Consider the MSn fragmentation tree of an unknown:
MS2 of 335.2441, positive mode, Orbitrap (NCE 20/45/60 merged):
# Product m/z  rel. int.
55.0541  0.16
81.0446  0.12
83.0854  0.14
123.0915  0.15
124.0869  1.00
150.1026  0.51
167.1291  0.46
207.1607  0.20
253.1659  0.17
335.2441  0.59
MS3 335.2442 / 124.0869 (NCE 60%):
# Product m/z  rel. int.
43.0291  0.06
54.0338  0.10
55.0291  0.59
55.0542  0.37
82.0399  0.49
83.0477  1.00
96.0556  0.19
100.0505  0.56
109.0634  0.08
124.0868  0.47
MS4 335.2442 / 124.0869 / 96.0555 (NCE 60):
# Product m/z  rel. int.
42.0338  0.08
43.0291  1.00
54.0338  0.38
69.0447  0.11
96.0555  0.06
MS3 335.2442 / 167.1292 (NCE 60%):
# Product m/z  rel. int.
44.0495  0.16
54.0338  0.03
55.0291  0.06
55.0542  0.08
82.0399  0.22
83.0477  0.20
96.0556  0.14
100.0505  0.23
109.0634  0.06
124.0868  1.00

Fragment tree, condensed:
C18H31N4O2+, minus C12H21NO2 gives C6H10N3+, minus C2H4 gives C4H6N3+
C18H31N4O2+, minus C10H16O2 gives C8H15N4+
{"adduct": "[M+H]+", "formula": "C18H30N4O2", "smiles": "CCC(OC1CCCCC1)C(=O)NC(C)c1nnc2n1CCCC2"}
